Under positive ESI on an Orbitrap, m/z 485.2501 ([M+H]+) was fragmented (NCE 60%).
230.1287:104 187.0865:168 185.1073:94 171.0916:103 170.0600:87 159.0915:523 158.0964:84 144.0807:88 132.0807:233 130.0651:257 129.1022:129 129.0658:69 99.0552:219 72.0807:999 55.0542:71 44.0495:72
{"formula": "C24H32N6O5", "class": "Carboxylic acids and derivatives", "np_class": "Amino acids and Peptides / Oligopeptides / Cyclic peptides", "smiles": "C1(C)NC(=O)C(C(C)C)NC(=O)CNC(=O)C(C)NC(=O)C(Cc2c[nH]c3ccccc23)NC1=O", "name": "Segetalin b", "reported_from": "Gypsophila vaccaria"}
